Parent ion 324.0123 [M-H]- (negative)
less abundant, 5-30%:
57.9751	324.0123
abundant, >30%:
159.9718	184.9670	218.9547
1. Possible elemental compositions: C12H8F5NO2S (0.0 ppm), C9H12NO10P (-0.9 ppm), C12H9ClFN5OS (-1.4 ppm), C14H13Cl2N3S (-3.5 ppm); 44 CHNOPSFCl formulas within 5 ppm
2. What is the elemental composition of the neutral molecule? C14H13Cl2N3S
3. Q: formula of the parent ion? C14H12Cl2N3S-
4. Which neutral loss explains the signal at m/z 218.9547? C7H7N
5. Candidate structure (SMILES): S=C(NCCc1ccccn1)Nc1ccc(Cl)c(Cl)c1
6. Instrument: Orbitrap ID-X
7. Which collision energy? NCE 20%
